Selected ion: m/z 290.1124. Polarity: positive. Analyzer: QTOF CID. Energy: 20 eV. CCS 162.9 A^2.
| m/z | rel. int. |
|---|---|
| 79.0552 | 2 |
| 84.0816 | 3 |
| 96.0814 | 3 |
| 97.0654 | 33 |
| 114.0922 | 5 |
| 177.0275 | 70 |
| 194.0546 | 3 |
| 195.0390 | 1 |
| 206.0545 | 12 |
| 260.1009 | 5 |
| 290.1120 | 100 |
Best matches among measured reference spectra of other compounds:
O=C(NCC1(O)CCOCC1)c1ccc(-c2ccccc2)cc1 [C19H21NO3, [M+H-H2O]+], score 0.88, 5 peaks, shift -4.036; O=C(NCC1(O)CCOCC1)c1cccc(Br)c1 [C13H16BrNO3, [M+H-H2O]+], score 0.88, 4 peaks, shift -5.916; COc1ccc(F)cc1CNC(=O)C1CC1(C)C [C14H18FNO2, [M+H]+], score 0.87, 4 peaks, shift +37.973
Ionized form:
[M+H]+
Possible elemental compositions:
C14H15N3O4 (-3.9 ppm), C7H15ClF3N7 (+7.5 ppm), C10H22F2NO2PS (-8.9 ppm), C12H20NO5P (-9.6 ppm); 32 CHNOPSFCl formulas within 10 ppm
Which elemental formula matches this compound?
C14H15N3O4
Precursor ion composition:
C14H16N3O4+
What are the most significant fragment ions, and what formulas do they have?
260.1009 C13H14N3O3+
Substructures:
carboxylic acid, amide, benzene ring
Give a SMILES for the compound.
C(=O)(O)c1ccc(C(=O)NC(C)(C)c2noc(C)n2)cc1
